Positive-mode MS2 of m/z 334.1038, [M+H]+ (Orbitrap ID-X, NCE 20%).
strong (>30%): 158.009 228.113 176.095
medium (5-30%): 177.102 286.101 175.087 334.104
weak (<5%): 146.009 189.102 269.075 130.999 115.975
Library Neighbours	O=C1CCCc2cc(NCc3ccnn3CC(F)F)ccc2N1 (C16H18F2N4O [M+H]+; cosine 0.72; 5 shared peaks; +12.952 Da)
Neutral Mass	333.0970
Candidate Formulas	C13H15ClF3N5 (-0.9 ppm), C16H19N3OS2 (-1.3 ppm), C8H12F5N7O2 (-2.2 ppm); 35 CHNOPSFCl formulas within 5 ppm
Formula	C16H19N3OS2
Fragments	286.101 C15H16N3OS+; 177.102 C10H13N2O+; 176.095 C10H12N2O+; 175.087 C10H11N2O+; 158.009 C6H8NS2+
Smiles	CSCc1cnc(CNc2ccc3c(c2)CCCC(=O)N3)s1
